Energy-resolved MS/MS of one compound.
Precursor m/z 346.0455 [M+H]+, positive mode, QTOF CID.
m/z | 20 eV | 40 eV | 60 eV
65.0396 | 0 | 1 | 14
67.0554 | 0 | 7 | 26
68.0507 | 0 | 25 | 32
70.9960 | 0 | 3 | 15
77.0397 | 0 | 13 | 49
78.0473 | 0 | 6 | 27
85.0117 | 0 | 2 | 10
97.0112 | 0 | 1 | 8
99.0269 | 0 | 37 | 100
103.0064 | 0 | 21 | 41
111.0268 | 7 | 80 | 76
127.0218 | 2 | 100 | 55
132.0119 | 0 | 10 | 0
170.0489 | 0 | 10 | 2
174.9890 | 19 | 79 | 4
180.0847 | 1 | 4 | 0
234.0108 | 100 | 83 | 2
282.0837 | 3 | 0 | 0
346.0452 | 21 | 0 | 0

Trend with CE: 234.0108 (C7H9ClN3O2S+) dominant early, 99.0269 (C5H7S+) dominant late.
{"formula": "C13H16ClN3O2S2", "smiles": "c1(C)cc(C)sc1S(=O)(=O)N1CCC(n2cc(Cl)cn2)C1"}
